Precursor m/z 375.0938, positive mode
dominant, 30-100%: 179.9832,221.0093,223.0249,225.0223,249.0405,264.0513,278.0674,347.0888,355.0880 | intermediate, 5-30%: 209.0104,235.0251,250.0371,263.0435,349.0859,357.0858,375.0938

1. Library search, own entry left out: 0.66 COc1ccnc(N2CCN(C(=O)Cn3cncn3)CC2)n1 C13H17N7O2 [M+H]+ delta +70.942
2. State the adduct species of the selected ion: [M+H]+
3. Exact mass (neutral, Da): 374.0870
4. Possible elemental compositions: C14H14ClF3N6O (-1.2 ppm), C11H23ClN4O4S2 (+4.3 ppm), C18H16FN2O4P (+9.0 ppm), C12H18N6O4S2 (+9.2 ppm); 153 CHNOPSFCl formulas within 10 ppm
5. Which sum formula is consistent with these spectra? C14H14ClF3N6O
6. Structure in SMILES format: C(=O)(Cn1ccnn1)N1CCN(c2ncc(C(F)(F)F)cc2Cl)CC1
7. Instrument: Bruker timsTOF Pro 2
8. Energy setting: stepped 20/40/60 eV
9. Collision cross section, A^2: 176.2
